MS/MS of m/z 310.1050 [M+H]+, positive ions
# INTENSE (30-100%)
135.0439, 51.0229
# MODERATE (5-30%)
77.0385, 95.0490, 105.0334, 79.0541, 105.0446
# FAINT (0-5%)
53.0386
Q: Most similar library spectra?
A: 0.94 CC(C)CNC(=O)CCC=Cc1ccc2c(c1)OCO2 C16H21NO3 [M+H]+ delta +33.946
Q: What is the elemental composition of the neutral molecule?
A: C16H14F3NO2
Q: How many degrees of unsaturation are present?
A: 9
Q: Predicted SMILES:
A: FC(F)(F)c1ccccc1CNCc1ccc2c(c1)OCO2
Q: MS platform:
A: Orbitrap ID-X, MSn scans merged into one pseudo-MS2
Q: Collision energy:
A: merged NCE 15/20/40/60
